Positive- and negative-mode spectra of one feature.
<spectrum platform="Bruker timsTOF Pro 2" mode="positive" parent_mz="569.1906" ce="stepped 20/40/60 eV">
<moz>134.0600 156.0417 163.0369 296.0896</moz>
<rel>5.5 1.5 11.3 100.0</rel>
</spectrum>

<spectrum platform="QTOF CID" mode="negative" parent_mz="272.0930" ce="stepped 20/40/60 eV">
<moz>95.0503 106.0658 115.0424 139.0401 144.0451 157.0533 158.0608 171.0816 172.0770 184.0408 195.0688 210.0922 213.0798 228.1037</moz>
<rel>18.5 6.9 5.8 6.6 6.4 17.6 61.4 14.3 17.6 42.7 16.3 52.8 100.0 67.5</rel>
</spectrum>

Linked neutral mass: 273.1007 from 569.1906 as [2M+Na]+, 273.1003 from 272.0930 as [M-H]-
Question: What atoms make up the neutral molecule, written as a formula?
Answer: C15H15NO4
Question: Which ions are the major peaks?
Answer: from the [2M+Na]+ precursor, 296.0896 C15H15NNaO4+; 134.0600 C8H8NO+
Question: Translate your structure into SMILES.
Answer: O=C(c1ccc(CC)o1)N(C)c1ccccc1C(=O)O
